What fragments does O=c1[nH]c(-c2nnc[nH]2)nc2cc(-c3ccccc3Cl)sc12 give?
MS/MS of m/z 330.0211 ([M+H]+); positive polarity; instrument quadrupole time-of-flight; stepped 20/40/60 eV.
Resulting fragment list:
MZ=140.0502|INT=32;MZ=149.0157|INT=111;MZ=164.0268|INT=37;MZ=174.0114|INT=74;MZ=180.9879|INT=43;MZ=219.9988|INT=43;MZ=235.9934|INT=66;MZ=244.9936|INT=107;MZ=245.9776|INT=58;MZ=247.0096|INT=22;MZ=247.9935|INT=113;MZ=260.9885|INT=58;MZ=275.0041|INT=29;MZ=287.0157|INT=75;MZ=302.0153|INT=26;MZ=330.0219|INT=1000.
